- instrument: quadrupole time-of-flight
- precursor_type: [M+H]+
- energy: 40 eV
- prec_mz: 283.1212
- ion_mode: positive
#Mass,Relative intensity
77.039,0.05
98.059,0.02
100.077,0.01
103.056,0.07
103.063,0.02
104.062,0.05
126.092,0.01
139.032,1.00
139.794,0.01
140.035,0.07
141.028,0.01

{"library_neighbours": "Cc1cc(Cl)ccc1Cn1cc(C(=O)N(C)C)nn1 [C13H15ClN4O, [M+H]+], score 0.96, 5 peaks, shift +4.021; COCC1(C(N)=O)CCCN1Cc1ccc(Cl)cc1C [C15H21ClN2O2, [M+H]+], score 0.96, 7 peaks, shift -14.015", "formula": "C14H19ClN2O2", "fragments": "139.032 C8H8Cl+, 104.062 C8H8+, 103.056 C8H7+, 77.039 C6H5+", "diagnostic_ions": "77.039 = phenyl", "smiles": "C1(C(N)=O)CC(OC)CN1Cc1ccc(C)c(Cl)c1"}
